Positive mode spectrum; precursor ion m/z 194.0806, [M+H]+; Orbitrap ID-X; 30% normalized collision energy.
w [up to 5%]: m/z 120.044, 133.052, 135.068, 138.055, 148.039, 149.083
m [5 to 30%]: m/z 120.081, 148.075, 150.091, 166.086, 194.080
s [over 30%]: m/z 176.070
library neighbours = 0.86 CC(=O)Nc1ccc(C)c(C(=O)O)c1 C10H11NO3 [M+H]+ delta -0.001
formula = C10H11NO3
smiles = CN1CCOc2c(C(=O)O)cccc21
